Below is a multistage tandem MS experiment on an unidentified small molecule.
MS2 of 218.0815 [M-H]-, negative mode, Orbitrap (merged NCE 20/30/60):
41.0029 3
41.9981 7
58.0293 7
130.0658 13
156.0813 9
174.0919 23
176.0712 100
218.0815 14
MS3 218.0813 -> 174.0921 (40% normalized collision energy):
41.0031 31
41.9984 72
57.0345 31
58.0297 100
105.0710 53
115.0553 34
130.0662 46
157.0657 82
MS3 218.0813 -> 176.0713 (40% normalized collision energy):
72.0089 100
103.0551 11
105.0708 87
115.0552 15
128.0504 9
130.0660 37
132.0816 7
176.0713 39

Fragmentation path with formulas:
C12H12NO3- -(CO2)-> C11H12NO-
C12H12NO3- -(C2H2O)-> C10H10NO2-
formula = C12H13NO3
smiles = CC(=O)N1Cc2ccccc2CC1C(=O)O
